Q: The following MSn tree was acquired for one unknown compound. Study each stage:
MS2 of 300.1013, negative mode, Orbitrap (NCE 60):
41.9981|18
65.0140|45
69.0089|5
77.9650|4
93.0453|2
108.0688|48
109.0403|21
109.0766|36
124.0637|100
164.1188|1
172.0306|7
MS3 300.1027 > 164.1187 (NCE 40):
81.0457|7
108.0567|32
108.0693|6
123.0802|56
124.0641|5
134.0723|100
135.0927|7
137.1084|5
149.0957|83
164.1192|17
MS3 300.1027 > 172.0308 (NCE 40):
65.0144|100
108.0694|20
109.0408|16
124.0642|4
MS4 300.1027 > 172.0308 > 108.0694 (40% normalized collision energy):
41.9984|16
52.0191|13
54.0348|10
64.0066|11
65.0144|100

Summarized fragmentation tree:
C12H18N3O4S- -(C6H10NO2)-> C6H8N2O2S- -(O2S)-> C6H8N2-
ADDUCT: [M-H]-
FORMULA: C12H19N3O4S
SMILES: CC(C)c1ncc(S(=O)(=O)N(CCC(=O)O)C2CC2)[nH]1
NAME: 3-[N-cyclopropyl-2-(propan-2-yl)-1H-imidazole-4-sulfonamido]propanoic acid
